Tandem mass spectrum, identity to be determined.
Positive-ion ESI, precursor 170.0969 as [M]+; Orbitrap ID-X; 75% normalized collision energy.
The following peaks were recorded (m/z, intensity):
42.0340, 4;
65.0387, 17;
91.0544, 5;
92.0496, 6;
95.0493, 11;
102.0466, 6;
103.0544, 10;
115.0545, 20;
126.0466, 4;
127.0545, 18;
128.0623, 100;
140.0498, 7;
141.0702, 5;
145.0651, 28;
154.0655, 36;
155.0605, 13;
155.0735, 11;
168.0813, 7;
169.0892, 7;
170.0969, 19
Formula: C12H12N+
Smiles: C[n+]1ccc(-c2ccccc2)cc1
Name: Cyperquat
